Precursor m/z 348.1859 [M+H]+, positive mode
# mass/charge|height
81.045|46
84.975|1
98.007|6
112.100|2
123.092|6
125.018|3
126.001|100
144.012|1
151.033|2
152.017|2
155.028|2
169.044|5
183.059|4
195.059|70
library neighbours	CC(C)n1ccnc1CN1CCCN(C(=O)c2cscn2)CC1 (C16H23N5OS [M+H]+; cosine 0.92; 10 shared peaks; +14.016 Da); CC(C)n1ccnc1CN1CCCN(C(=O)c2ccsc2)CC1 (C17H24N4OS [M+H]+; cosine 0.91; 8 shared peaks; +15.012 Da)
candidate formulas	C17H25N5OS (+1.8 ppm), C11H27F2N5O3S (-4.7 ppm), C11H28Cl2FN7 (+5.5 ppm), C21H27ClFN (-8.6 ppm); 35 CHNOPSFCl formulas within 10 ppm
formula	C17H25N5OS
smiles	Cc1nc(C(=O)N2CCCN(Cc3nccn3C(C)C)CC2)cs1
instrument	Bruker timsTOF Pro 2
collision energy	60 eV
ccs	182.0
